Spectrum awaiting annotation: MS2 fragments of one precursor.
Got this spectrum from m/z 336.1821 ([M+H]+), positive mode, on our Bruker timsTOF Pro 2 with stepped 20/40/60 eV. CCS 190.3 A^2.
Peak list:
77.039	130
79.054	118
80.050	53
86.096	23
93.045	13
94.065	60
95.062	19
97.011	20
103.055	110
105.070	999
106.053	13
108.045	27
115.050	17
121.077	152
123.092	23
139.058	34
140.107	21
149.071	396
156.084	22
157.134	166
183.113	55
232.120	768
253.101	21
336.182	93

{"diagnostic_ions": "77.039 = phenyl", "formula": "C19H21N5O", "rdbe": "12", "smiles": "CC(c1ccccc1)n1cc(NC(=O)c2cn(C)nc2C2CC2)cn1"}
